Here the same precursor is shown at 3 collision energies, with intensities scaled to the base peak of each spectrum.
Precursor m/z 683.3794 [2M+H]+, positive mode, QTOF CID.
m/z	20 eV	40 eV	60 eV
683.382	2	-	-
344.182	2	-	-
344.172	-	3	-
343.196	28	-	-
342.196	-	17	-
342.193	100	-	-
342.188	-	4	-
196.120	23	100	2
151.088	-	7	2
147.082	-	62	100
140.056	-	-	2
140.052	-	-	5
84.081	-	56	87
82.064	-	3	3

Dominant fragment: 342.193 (C18H24N5O2+) at low energy, 147.082 (C10H11O+) at high energy.
MS2 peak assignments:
342.193 C18H24N5O2+, 196.120 C8H14N5O+, 147.082 C10H11O+, 84.081 C5H10N+
Which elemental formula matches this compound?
C18H23N5O2
Structure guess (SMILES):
COc1cccc2c1CCC2NC(=O)c1cn(C2CCNCC2)nn1
